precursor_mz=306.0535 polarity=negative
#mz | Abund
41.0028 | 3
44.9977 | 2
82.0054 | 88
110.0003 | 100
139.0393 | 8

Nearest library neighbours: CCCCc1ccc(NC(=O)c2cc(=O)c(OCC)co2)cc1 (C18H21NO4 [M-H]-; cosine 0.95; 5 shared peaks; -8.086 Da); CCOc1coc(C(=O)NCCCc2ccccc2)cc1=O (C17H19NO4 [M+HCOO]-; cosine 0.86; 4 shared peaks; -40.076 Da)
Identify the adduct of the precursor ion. [M-H]-
Formula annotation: C15H14ClNO4
Q: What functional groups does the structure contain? amide; benzene ring; aryl chloride
Structure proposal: CCOc1coc(C(=O)NCc2ccccc2Cl)cc1=O
Instrument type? Orbitrap ID-X
Collision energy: 60% (normalized)
